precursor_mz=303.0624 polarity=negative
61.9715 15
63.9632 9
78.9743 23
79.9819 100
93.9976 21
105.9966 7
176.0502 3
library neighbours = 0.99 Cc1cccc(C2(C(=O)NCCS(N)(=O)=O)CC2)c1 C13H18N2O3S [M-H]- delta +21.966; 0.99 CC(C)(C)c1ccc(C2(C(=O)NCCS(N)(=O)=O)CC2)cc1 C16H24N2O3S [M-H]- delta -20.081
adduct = [M-H]-
neutral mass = 304.0693
candidate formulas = C12H14F2N2O3S (+1.2 ppm), C9H13ClN6O4 (+3.3 ppm), C9H18FO8P (-8.7 ppm), C13H13N4O3P (-9.4 ppm), C11H22Cl2O3S (+9.9 ppm); 68 CHNOPSFCl formulas within 10 ppm
formula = C12H14F2N2O3S
precursor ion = C12H13F2N2O3S-
fragments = 105.9966 C2H4NO2S-; 93.9976 CH4NO2S-; 79.9819 H2NO2S-; 78.9743 HNO2S-; 63.9632 O2S-; 61.9715 NOS-
name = 2-(2,5-difluorophenyl)-N-(2-sulfamoylethyl)cyclopropane-1-carboxamide
smiles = NS(=O)(=O)CCNC(=O)C1CC1c1cc(F)ccc1F
instrument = Bruker timsTOF Pro 2
collision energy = 40 eV
ccs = 171.8
